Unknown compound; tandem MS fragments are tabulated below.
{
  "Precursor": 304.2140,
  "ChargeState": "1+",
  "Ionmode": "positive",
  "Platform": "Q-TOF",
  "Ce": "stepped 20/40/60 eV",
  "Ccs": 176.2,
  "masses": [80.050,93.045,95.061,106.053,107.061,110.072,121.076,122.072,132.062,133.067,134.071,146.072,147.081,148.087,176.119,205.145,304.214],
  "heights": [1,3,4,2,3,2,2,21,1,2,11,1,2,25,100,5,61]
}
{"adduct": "[M+H]+", "formula": "C16H25N5O", "smiles": "Cc1ccc(N2CCCC(NCC(=O)NCC3CC3)C2)nn1"}
